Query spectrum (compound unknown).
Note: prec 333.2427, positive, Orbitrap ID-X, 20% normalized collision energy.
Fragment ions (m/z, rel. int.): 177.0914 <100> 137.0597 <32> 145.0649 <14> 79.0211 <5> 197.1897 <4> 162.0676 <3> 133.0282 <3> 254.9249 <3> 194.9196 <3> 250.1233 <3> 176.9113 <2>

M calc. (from [M+H-H2O]+): 333.2427 + 17.0033 = 350.2460 Da
10 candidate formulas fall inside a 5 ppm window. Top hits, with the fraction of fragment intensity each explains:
C21H34O4 +0.8 ppm, 91%
C14H34N6O2S -1.2 ppm, 65%
C18H35FO5 -2.5 ppm, 2%
C16H35ClN4O2 +3.2 ppm, 83%
C15H35N4O3P +3.7 ppm, 4%
The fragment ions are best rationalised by C21H34O4 (delta +0.8 ppm, RDBE 5).
Fragment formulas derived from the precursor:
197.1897 C13H25O+, loss of C8H8O2
177.0914 C11H13O2+, loss of C10H20O
162.0676 C10H10O2+, loss of C11H23O
145.0649 C10H9O+, loss of C11H24O2
137.0597 C8H9O2+, loss of C13H24O
133.0282 C8H5O2+, loss of C13H28O
Answer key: 10-Gingerol (C21H34O4); SMILES CCCCCCCCCC(O)CC(=O)CCc1ccc(O)c(OC)c1
What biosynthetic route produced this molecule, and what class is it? Polyketides; Aromatic polyketides; Catechols with side chains
Organisms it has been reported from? Zingiber officinale, Zingiber zerumbet
